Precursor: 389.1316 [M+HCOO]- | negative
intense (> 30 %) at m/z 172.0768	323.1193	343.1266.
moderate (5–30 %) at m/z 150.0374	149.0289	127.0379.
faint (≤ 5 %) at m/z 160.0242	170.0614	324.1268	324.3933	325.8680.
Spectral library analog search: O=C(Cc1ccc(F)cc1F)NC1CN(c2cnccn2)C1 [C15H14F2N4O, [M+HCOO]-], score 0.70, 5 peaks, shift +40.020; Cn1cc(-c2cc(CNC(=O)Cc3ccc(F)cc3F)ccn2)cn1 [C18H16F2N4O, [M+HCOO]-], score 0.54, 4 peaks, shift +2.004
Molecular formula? C19H18F2N2O2
Which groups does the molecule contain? amide, lactam, benzene ring, aryl fluoride
Assigned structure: CC(NC(=O)Cc1c(F)cccc1F)c1ccc2c(c1)CCC(=O)N2
Which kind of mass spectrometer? Bruker timsTOF Pro 2
Which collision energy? stepped 20/40/60 eV
CCS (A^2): 196.0
